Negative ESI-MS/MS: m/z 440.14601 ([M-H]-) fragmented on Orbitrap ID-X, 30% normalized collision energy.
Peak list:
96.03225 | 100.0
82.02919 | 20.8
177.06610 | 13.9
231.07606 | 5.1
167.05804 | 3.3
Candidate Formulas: C22H23N3O7 (-0.7 ppm), C16H28ClF4NO6 (-1.9 ppm), C21H26F3N3S2 (+2.9 ppm); 106 CHNOPSFCl formulas within 5 ppm
Formula: C22H23N3O7
Smiles: COc1cc(NC(=O)C2C3C=CC4(CN(c5cc(C)on5)C(=O)C24)O3)cc(OC)c1OC
